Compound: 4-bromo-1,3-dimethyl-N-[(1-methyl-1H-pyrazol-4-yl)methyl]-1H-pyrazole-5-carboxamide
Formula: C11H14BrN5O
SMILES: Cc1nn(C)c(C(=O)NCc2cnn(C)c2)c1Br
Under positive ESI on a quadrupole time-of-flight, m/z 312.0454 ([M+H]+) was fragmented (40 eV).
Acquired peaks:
83.061,4
95.061,100
131.946,4
174.987,10
200.966,38
217.993,8
229.994,2
